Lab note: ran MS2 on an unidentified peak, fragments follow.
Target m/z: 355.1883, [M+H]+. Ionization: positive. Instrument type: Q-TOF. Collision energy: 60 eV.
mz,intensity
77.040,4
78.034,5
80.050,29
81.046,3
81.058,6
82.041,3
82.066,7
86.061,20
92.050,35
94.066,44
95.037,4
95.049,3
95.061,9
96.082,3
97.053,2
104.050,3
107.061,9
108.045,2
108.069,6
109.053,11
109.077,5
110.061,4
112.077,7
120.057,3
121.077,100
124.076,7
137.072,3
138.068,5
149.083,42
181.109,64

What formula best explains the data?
C18H22N6O2
Structure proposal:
COC1CN(Cc2nc(CCc3ccccc3)no2)CC1c1c[nH]nn1
Name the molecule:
5-{[(3S,4S)-3-methoxy-4-(1H-1,2,3-triazol-4-yl)pyrrolidin-1-yl]methyl}-3-(2-phenylethyl)-1,2,4-oxadiazole
